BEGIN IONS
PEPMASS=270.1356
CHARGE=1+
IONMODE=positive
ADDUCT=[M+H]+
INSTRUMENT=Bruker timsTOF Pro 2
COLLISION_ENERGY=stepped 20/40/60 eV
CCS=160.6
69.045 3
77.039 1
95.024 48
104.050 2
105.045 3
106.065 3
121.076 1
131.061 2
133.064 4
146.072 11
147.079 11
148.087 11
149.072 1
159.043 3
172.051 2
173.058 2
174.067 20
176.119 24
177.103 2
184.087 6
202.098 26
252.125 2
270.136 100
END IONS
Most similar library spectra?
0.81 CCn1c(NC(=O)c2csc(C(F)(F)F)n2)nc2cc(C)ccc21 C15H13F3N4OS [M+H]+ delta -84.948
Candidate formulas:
C14H15N5O (+2.5 ppm), C13H19NO5 (+7.4 ppm), C10H21ClFN3O2 (-8.6 ppm); 15 CHNOPSFCl formulas within 10 ppm
Give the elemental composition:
C14H15N5O
Which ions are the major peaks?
202.098 C11H12N3O+, 176.119 C10H14N3+, 95.024 C4H3N2O+
What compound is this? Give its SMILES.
c1cc(C(=O)Nc2nc3cc(C)ccc3n2CC)n[nH]1
